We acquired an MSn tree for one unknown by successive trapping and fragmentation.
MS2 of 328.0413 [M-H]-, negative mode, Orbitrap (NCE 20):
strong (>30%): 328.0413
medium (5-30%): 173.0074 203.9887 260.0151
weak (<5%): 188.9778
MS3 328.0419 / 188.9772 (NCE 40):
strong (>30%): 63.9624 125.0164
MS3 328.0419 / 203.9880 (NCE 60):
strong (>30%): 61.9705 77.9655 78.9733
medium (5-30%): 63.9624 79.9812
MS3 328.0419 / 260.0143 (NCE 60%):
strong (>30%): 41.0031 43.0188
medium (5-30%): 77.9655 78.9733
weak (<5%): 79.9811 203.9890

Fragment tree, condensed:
C14H15ClNO4S-, minus C7H9NO2 gives C7H6ClO2S-
C14H15ClNO4S-, minus C7H8O2 gives C7H7ClNO2S-
C14H15ClNO4S-, minus C4H4O gives C10H11ClNO3S-
Give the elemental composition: C14H16ClNO4S. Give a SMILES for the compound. Cc1c(Cl)cccc1S(=O)(=O)NCCC(O)c1ccco1.
